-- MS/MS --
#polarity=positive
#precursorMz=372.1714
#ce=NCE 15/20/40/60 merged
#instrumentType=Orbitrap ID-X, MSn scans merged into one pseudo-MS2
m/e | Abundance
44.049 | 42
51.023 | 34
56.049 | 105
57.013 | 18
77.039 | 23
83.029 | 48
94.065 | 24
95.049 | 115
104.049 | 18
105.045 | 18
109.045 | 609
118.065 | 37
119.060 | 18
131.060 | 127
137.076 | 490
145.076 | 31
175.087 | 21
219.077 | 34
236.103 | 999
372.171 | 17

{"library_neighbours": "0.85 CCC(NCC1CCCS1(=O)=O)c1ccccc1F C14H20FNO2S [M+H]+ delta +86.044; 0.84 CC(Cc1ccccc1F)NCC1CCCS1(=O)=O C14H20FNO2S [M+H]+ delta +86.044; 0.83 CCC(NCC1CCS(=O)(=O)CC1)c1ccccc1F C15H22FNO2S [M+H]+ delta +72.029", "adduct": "[M+H]+", "candidate_formulas": "C18H24F3N3S (-0.5 ppm), C13H30N3O5PS (-0.7 ppm), C16H26F4NO2P (+1.1 ppm), C20H22FN3O3 (-1.1 ppm), C14H30ClN3O4S (-1.2 ppm); 37 CHNOPSFCl formulas within 5 ppm", "formula": "C20H22FN3O3", "precursor_ion": "C20H23FN3O3+", "groups": "alcohol, secondary amine, benzene ring, aryl fluoride", "smiles": "CC(C)(NCC(O)Cn1c(-c2ccccc2)noc1=O)c1cccc(F)c1"}
